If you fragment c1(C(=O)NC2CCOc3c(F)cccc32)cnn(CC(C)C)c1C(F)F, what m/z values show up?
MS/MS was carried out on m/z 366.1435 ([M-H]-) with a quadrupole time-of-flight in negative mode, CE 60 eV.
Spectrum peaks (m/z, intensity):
91.0189 (Intensität 0.08), 106.0664 (Intensität 0.16), 111.0252 (Intensität 1.00), 133.0279 (Intensität 0.08)
136.0204 (Intensität 0.49), 138.0109 (Intensität 0.50), 138.0363 (Intensität 0.39), 241.0295 (Intensität 0.12)
244.0329 (Intensität 0.18), 254.0375 (Intensität 0.11), 261.0369 (Intensität 0.05)
